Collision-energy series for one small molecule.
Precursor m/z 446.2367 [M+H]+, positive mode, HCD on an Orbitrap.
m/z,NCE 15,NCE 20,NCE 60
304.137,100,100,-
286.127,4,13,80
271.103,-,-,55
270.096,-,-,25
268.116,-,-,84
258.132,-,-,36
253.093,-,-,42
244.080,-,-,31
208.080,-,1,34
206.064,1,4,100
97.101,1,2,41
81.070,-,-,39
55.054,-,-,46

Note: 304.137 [C17H22NO2S+] is the top peak at low CE, replaced by 206.064 [C11H12NOS+] once the energy is high.
Fragments	304.137 C17H22NO2S+; 286.127 C17H20NOS+; 271.103 C16H17NOS+; 270.096 C16H16NOS+; 268.116 C17H18NS+; 258.132 C16H20NS+; 253.093 C16H15NS+; 244.080 C14H14NOS+
Formula	C25H35NO4S
Class	Thiophene carboxylic acids and derivatives
Name	Lomibuvir
Smiles	CC(C)(C)C#Cc1cc(N(C(=O)C2CCC(C)CC2)C2CCC(O)CC2)c(C(=O)O)s1
